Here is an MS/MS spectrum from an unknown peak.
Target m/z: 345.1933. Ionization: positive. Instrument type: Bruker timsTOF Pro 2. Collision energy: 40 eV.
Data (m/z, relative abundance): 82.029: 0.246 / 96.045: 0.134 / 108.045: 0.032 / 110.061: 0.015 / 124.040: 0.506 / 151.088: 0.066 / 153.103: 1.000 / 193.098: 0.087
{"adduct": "[M+H]+", "formula": "C18H24N4O3", "smiles": "Cc1noc(C)c1C(=O)N1CCC(Oc2ccnc(CN(C)C)c2)C1", "name": "[(4-{[1-(3,5-dimethyl-1,2-oxazole-4-carbonyl)pyrrolidin-3-yl]oxy}pyridin-2-yl)methyl]dimethylamine"}
